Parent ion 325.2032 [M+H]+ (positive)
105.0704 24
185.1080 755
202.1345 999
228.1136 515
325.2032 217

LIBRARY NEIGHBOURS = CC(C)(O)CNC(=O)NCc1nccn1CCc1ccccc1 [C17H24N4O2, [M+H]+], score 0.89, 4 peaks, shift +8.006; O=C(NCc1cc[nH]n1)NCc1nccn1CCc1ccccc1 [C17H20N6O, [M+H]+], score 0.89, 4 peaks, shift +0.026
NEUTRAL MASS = 324.1950
FORMULA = C19H24N4O
FRAGMENTS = 228.1136 C13H14N3O+, 202.1345 C12H16N3+, 185.1080 C12H13N2+
SMILES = C#CC(NC(=O)NCc1nccn1CCc1ccccc1)C(C)C
NAME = 3-(4-methylpent-1-yn-3-yl)-1-{[1-(2-phenylethyl)-1H-imidazol-2-yl]methyl}urea
INSTRUMENT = Bruker timsTOF Pro 2
COLLISION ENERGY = 20 eV
CCS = 178.6
